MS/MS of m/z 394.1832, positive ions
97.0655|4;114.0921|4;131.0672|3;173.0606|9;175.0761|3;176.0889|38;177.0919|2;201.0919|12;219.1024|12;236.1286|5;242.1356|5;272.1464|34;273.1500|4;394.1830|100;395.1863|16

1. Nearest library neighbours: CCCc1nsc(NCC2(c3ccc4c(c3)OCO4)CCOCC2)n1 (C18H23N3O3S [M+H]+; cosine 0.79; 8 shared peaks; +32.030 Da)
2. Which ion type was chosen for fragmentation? [M+H]+
3. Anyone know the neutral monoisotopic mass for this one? 393.1752
4. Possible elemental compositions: C21H25F2NO4 (+1.9 ppm), C15H27F4NO6 (-3.9 ppm), C16H28FN3O5S (+6.5 ppm), C20H27NO7 (-7.2 ppm), C10H29FN7O4PS (+9.1 ppm); 85 CHNOPSFCl formulas within 10 ppm
5. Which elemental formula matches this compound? C21H25F2NO4
6. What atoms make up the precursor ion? C21H26F2NO4+
7. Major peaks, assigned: 272.1464 C14H20F2NO2+; 242.1356 C13H18F2NO+; 176.0889 C8H12F2NO+
8. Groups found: amide; benzene ring
9. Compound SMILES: O=C(NCC1(c2ccc3c(c2)OCO3)CCOCC1)C1CCCC2C1C2(F)F
10. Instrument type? Bruker timsTOF Pro 2
11. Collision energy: 20 eV
12. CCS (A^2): 187.5
